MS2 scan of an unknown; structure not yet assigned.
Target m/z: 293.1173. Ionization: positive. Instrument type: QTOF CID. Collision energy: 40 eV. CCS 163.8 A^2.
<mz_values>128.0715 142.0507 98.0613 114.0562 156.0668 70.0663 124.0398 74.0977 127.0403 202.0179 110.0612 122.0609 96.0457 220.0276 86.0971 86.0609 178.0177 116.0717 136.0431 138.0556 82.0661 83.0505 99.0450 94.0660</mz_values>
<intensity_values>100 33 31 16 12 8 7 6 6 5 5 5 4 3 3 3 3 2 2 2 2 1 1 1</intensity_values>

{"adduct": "[M+H]+", "formula": "C11H20N2O5S", "smiles": "CCN(CC)S(=O)(=O)CC(=O)N1CCC(C(=O)O)C1"}
